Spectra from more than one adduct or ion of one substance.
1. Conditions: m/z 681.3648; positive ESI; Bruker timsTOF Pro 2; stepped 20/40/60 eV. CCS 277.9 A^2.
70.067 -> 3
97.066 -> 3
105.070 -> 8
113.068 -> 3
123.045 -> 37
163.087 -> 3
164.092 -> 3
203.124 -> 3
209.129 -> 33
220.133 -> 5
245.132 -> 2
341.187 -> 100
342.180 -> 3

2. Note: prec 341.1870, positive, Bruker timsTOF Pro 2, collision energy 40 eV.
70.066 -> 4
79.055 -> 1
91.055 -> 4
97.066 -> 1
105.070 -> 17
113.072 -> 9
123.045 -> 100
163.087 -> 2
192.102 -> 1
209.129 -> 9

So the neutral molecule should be 340.1788 from 681.3648 as [2M+H]+; 340.1797 from 341.1870 as [M+H]+.
Q: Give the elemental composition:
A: C20H24N2O3
Q: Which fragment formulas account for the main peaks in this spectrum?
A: from the [M+H]+ precursor, 209.129 C11H17N2O2+, 123.045 C7H7O2+, 113.072 C5H9N2O+, 105.070 C8H9+, 70.066 C4H8N+
Q: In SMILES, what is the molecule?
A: Cc1cc(C)c(C(=O)NC2CCN(C(=O)CCc3ccccc3)C2)o1
Q: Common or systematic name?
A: 3,5-dimethyl-N-[1-(3-phenylpropanoyl)pyrrolidin-3-yl]furan-2-carboxamide
